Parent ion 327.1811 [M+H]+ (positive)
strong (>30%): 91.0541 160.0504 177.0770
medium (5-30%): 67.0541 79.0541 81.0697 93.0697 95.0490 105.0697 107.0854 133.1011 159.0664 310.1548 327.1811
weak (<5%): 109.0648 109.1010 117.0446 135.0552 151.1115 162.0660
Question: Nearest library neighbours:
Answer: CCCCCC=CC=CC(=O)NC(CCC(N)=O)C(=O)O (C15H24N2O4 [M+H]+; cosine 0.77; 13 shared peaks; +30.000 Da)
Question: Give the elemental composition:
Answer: C18H22N4O2
Question: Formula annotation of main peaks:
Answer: 310.1548 C18H20N3O2+, 177.0770 C8H9N4O+, 160.0504 C8H6N3O+, 107.0854 C8H11+, 93.0697 C7H9+, 91.0541 C7H7+, 81.0697 C6H9+, 79.0541 C6H7+
Question: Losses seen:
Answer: H3N (ammonia) to 310.1548
Question: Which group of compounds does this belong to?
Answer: Organoheterocyclic compounds / Pyrrolopyridines
Question: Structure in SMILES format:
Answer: C1C2CC3CC(O)(C2)CC1C3Nc1c(C(N)=O)cnc2[nH]ccc12
Question: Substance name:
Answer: Peficitinib
Question: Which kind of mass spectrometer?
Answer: Orbitrap ID-X
Question: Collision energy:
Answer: NCE 60%
